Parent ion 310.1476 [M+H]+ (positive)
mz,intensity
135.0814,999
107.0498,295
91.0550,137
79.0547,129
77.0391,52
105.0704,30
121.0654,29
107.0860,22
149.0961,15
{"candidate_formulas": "C16H23NO3S (+1.5 ppm), C14H25F2NS2 (+2.2 ppm), C12H22F2N3O2P (-4.7 ppm), C12H23NO8 (-6.6 ppm); 26 CHNOPSFCl formulas within 10 ppm", "formula": "C16H23NO3S", "groups": "amide; benzene ring", "smiles": "CCOc1cccc(CNC(=O)CS(=O)C2CCCC2)c1", "name": "2-(cyclopentanesulfinyl)-N-[(3-ethoxyphenyl)methyl]acetamide", "instrument": "Bruker timsTOF Pro 2", "collision_energy": "40 eV", "ccs": "172.5"}
